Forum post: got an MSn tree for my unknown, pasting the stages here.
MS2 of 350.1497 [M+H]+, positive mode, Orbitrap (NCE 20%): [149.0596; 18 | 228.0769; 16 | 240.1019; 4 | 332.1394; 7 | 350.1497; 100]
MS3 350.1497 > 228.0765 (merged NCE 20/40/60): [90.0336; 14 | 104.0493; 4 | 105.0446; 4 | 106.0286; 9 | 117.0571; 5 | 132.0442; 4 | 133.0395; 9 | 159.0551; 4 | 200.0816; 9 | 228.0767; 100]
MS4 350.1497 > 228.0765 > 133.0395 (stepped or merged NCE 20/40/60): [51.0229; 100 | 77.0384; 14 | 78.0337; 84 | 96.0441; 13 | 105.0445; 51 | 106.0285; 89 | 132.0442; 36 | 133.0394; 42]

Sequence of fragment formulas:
C20H20N3O3+ -(C8H10O)-> C12H10N3O2+
Which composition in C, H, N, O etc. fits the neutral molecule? C20H19N3O3. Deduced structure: CCOc1ccc(C(=O)Nc2ccc(Oc3ccc(C)nn3)cc2)cc1.
